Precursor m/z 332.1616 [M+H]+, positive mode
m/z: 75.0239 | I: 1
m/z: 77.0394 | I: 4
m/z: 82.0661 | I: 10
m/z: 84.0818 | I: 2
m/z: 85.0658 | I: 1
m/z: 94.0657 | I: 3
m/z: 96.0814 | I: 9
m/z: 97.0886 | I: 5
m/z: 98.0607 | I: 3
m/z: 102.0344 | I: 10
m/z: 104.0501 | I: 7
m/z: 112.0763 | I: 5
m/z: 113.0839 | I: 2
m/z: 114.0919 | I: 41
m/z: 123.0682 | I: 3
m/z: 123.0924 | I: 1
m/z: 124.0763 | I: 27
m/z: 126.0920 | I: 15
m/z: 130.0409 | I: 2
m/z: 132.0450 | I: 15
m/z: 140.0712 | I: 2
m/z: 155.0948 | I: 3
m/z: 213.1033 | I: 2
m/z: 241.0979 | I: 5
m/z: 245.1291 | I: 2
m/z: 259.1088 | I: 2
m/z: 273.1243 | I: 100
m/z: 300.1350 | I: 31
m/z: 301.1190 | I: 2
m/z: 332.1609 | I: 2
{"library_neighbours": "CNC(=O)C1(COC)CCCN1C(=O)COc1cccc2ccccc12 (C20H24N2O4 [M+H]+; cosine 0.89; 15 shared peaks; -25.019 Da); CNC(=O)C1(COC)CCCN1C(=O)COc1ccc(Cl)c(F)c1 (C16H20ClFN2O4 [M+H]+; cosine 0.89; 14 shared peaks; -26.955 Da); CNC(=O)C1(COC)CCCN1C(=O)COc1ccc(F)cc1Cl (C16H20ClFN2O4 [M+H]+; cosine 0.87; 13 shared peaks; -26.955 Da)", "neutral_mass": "331.1532", "candidate_formulas": "C17H21N3O4 (+3.4 ppm), C11H23F2N3O6 (-3.5 ppm), C9H26ClN7O2S (-4.2 ppm), C12H19F2N7O2 (-7.6 ppm), C10H26FN5O2S2 (+9.4 ppm); 44 CHNOPSFCl formulas within 10 ppm", "formula": "C17H21N3O4", "fragments": "300.1350 C16H18N3O3+, 273.1243 C15H17N2O3+, 126.0920 C7H12NO+, 124.0763 C7H10NO+, 114.0919 C6H12NO+", "neutral_losses": "CH4O (methanol) to 300.1350", "groups": "amide; methoxy; nitrile; benzene ring; pyrrolidine", "smiles": "CNC(=O)C1(COC)CCCN1C(=O)COc1ccccc1C#N", "instrument": "Bruker timsTOF Pro 2", "collision_energy": "stepped 20/40/60 eV", "ccs": "171.8"}
